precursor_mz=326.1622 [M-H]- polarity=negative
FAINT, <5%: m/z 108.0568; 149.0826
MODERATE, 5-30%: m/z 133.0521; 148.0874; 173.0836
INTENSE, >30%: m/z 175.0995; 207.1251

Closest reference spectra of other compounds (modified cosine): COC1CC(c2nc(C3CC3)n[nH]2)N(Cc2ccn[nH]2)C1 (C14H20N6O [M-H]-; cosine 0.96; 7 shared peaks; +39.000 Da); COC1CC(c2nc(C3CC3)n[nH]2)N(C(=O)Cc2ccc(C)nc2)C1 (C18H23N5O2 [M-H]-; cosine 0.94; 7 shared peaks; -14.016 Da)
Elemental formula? C17H21N5O2
What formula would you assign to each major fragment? 207.1251 C10H15N4O-; 175.0995 C9H11N4-; 173.0836 C9H9N4-; 148.0874 C8H10N3-; 133.0521 C6H5N4-; 108.0568 C5H6N3-
Candidate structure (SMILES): COC1CC(c2nc(C3CC3)n[nH]2)N(C(=O)Cc2cccnc2)C1
MS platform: Bruker timsTOF Pro 2
Which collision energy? 40 eV
Collision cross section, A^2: 180.4
